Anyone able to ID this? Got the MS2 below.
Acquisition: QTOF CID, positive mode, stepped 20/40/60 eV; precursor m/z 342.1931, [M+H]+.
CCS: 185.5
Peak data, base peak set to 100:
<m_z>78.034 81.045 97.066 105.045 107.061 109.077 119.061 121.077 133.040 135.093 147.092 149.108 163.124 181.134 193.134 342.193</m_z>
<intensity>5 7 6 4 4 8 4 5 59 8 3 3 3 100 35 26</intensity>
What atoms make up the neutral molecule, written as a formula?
C18H23N5O2
Tentative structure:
CCn1nccc1C1OCCCC1CNC(=O)c1ccc(C#N)n1C
